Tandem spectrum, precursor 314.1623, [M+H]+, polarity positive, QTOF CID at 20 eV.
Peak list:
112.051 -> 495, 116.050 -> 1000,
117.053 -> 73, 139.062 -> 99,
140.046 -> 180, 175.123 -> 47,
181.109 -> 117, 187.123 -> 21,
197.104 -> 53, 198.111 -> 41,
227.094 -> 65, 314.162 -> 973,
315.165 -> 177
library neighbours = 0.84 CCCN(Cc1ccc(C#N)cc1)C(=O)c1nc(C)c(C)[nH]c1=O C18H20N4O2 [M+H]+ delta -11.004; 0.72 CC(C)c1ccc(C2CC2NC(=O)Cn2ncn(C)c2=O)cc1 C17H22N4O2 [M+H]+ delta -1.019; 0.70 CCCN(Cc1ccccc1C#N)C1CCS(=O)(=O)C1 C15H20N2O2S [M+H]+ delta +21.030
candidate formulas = C14H24N3O3P (-1.6 ppm), C15H24ClN3O2 (-2.2 ppm), C12H27NO6S (-2.8 ppm), C16H19N5O2 (+3.7 ppm), C13H20F5N3 (-8.7 ppm); 26 CHNOPSFCl formulas within 10 ppm
formula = C16H19N5O2
fragments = 181.109 C8H13N4O+, 140.046 C5H6N3O2+, 139.062 C5H7N4O+, 116.050 C8H6N+, 112.051 C4H6N3O+
smiles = CCCN(Cc1ccc(C#N)cc1)C(=O)Cn1ncn(C)c1=O
